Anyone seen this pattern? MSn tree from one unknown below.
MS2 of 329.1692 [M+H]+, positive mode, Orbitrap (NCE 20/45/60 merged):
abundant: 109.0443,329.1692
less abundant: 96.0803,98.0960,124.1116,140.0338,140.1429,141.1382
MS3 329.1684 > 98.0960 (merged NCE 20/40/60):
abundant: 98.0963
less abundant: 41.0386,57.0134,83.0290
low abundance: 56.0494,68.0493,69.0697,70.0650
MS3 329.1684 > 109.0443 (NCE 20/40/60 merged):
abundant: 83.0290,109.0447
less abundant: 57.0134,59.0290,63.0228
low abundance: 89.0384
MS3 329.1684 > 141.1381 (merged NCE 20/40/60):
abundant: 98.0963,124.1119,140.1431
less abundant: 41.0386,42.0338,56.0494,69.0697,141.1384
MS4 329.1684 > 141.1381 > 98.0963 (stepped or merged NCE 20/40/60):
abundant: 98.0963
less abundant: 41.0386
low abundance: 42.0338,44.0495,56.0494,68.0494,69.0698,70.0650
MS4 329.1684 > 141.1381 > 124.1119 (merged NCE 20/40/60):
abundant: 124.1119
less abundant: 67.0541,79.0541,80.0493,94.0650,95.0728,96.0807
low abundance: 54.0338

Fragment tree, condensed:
C16H26FN2O2S+ -(C10H14FNO2S)-> C6H12N+
C16H26FN2O2S+ -(C9H20N2O2S)-> C7H6F+
C16H26FN2O2S+ -(C8H9FO2S)-> C8H17N2+ -(C2H5N)-> C6H12N+
C16H26FN2O2S+ -(C8H9FO2S)-> C8H17N2+ -(H3N)-> C8H14N+
FORMULA	C16H25FN2O2S
SMILES	C(c1ccc(F)cc1)S(=O)(=O)NCC1CCN(C(C)C)CC1
